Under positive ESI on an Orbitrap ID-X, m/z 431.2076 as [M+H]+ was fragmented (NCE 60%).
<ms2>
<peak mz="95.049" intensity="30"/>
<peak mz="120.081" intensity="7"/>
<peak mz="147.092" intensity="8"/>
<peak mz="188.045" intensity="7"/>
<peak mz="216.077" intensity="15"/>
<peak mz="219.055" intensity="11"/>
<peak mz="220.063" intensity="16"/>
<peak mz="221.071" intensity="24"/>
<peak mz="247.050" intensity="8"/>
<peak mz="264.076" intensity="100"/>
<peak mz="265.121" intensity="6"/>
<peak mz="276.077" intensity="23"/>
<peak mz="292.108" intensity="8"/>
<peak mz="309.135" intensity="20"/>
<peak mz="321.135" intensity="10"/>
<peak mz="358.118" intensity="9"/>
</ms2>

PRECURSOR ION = C25H27N4O3+
FORMULA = C25H26N4O3
GROUPS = amide, benzene ring, furan, pyrimidine
SMILES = CCN(CC)c1nc2cc(C(=O)NCc3ccc(C)o3)ccc2c(=O)n1-c1ccccc1
